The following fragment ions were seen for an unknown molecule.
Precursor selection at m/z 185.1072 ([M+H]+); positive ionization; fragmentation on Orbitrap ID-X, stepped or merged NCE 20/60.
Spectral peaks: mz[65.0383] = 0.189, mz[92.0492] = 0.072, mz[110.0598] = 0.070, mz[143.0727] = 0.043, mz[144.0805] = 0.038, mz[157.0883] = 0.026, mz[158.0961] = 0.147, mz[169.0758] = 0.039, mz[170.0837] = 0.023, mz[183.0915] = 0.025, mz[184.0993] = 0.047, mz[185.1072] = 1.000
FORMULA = C12H12N2
CLASS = Pyridines and derivatives / Bipyridines and oligopyridines
NAME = 5,5'-Dimethyl-2,2'-bipyridine
SMILES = Cc1ccc(-c2ccc(C)cn2)nc1
